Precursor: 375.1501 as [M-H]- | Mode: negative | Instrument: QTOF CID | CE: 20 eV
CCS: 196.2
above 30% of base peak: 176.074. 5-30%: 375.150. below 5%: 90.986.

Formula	C18H24N4O3S
Smiles	CC1(C)CCN(C(=O)Nc2cnn(Cc3ccccc3)c2)CCS1(=O)=O
